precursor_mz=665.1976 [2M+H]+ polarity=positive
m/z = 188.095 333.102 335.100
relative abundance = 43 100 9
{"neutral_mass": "332.0943", "formula": "C15H16N4O3S", "instrument": "Bruker timsTOF Pro 2", "collision_energy": "20/40/60 eV combined", "ccs": "247.4"}
